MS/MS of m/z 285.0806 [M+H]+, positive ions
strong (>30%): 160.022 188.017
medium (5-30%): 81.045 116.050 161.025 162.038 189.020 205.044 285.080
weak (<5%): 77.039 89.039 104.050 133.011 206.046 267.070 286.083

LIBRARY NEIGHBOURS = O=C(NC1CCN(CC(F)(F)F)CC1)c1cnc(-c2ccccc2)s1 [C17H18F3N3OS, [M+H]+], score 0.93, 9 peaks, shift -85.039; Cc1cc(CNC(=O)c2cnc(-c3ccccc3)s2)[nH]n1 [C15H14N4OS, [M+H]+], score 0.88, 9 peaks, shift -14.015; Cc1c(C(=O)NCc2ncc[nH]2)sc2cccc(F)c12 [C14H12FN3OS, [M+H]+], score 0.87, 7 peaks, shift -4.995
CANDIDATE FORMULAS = C14H12N4OS (+0.5 ppm), C10H17FO6S (+1.2 ppm), C8H14F2N4O3S (-7.5 ppm); 40 CHNOPSFCl formulas within 10 ppm
FORMULA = C14H12N4OS
PRECURSOR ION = C14H13N4OS+
FRAGMENTS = 205.044 C10H9N2OS+; 188.017 C10H6NOS+; 162.038 C9H8NS+; 160.022 C9H6NS+; 81.045 C4H5N2+
SMILES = O=C(NCc1cc[nH]n1)c1cnc(-c2ccccc2)s1
NAME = 2-phenyl-N-[(1H-pyrazol-3-yl)methyl]-1,3-thiazole-5-carboxamide
INSTRUMENT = Bruker timsTOF Pro 2
COLLISION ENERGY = stepped 20/40/60 eV
CCS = 168.1
